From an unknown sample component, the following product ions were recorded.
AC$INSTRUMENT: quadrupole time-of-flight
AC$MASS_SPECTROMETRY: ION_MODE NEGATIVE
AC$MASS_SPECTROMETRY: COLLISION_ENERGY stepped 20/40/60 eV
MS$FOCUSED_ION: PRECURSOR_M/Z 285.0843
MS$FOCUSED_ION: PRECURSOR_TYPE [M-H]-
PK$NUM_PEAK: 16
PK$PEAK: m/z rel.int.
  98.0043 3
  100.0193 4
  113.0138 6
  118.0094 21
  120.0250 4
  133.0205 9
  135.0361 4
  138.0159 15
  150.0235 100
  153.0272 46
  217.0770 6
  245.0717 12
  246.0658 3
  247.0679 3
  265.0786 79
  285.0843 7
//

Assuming [M-H]-, what neutral mass results? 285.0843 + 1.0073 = 286.0916 Da.
Elemental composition C16H12F2N2O (-0.7 ppm, RDBE 11), picked from 42 formulas within 10 ppm.
Fragment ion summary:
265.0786 C16H10FN2O-, loss of hydrogen fluoride (FH)
245.0717 C16H9N2O-, loss of F2H2
153.0272 C7H3F2N2-, loss of C9H8O
138.0159 C7H2F2N-, loss of C9H9NO
118.0094 C7HFN-, loss of C9H10FNO
The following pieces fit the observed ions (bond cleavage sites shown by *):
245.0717 *c1cc(C#N)cc(*)c1NC1c2ccccc2CC1O
153.0272 *Nc1c(F)cc(C#N)cc1F
138.0159 *c1c(F)cc(C#N)cc1F
We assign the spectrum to 3,5-difluoro-4-{[(1R,2S)-2-hydroxy-2,3-dihydro-1H-inden-1-yl]amino}benzonitrile, formula C16H12F2N2O, SMILES N#Cc1cc(F)c(NC2c3ccccc3CC2O)c(F)c1.
